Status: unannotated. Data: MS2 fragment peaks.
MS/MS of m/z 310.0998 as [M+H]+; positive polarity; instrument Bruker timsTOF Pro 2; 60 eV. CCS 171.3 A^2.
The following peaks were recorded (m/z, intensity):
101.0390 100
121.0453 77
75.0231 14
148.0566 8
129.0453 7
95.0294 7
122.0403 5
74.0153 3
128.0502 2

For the [M+H]+ case the neutral comes to 310.0998 - 1.0073 = 309.0925 Da.
Formula: C17H12FN3O2, +3.8 ppm, RDBE 13 (one of 50 candidates at 10 ppm).
Main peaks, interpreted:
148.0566 C9H7FN+, loss of C8H6N2O2
129.0453 C8H5N2+, loss of C9H8FNO2
95.0294 C6H4F+, loss of C11H9N3O2
75.0231 C6H3+, loss of C11H10FN3O2
Assign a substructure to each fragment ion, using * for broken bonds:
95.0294 *c1cccc(F)c1
75.0231 *c1cccc(*)c1
Structure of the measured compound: 1-{[2-(3-fluorophenyl)-1,3-oxazol-4-yl]methyl}-4-methyl-2-oxo-1,2-dihydropyridine-3-carbonitrile, C17H12FN3O2, Cc1ccn(Cc2coc(-c3cccc(F)c3)n2)c(=O)c1C#N.
